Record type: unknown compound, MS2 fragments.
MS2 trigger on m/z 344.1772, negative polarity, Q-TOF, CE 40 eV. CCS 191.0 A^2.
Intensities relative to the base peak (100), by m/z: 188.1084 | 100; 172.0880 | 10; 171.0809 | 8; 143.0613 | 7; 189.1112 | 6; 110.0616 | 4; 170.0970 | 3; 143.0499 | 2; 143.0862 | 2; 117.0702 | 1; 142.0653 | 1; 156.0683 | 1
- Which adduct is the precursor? [M-H]-
- What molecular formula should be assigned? C22H23N3O
- Compound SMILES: O=C(NCc1ncc(-c2ccccc2)[nH]1)C1CCCC1c1ccccc1
